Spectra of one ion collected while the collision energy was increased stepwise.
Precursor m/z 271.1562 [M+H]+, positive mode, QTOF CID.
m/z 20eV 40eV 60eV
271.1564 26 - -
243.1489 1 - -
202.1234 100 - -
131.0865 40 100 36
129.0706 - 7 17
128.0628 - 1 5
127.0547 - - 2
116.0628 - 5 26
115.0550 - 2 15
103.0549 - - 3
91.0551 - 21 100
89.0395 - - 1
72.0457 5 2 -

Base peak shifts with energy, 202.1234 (C13H16NO+) first, then 91.0551 (C7H7+) at the top of the ramp.
1. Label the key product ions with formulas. 202.1234 C13H16NO+; 131.0865 C10H11+; 129.0706 C10H9+; 116.0628 C9H8+; 115.0550 C9H7+; 91.0551 C7H7+
2. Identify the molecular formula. C15H18N4O
3. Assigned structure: O=C(CCn1ccnn1)NC1CCc2ccccc2C1
